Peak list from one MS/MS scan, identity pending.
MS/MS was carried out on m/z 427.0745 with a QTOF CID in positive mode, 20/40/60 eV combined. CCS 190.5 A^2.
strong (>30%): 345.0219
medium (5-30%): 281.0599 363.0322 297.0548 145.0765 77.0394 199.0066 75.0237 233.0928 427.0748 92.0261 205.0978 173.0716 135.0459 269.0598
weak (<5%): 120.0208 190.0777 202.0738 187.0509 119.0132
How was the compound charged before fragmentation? [M+H]+. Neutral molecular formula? C16H18N4O6S2. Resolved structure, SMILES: COc1cc(OC)c(S(=O)(=O)n2ccc(C)n2)cc1S(=O)(=O)n1ccc(C)n1. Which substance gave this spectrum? 1-{2,4-dimethoxy-5-[(3-methyl-1H-pyrazol-1-yl)sulfonyl]benzenesulfonyl}-3-methyl-1H-pyrazole.
